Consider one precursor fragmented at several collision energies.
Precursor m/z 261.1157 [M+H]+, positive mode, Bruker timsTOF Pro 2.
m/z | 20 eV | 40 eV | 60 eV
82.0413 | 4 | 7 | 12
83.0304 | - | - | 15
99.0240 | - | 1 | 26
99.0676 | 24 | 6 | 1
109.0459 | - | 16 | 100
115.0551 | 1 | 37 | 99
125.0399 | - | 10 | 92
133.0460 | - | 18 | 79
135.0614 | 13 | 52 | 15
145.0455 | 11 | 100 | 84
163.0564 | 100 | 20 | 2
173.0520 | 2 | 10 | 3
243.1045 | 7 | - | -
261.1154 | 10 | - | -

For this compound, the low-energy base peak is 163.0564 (C10H8FO+) and the high-energy base peak is 109.0459 (C7H6F+).
formula	C13H13FN4O
name	(1R,2R)-2-(4-fluorophenyl)-N-[(4H-1,2,4-triazol-3-yl)methyl]cyclopropane-1-carboxamide
smiles	O=C(NCc1ncn[nH]1)C1CC1c1ccc(F)cc1
